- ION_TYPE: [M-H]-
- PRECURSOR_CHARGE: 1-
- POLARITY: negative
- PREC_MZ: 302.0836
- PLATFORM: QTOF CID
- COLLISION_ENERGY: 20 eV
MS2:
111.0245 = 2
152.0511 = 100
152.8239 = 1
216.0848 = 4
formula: C16H14FNO4
precursor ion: C16H13FNO4-
fragments: 216.0848 C13H11FNO-
groups: carboxylic acid, amide, benzene ring, aryl fluoride
smiles: O=C(O)CC(=O)NCc1ccccc1Oc1cccc(F)c1
name: 2-({[2-(3-fluorophenoxy)phenyl]methyl}carbamoyl)acetic acid
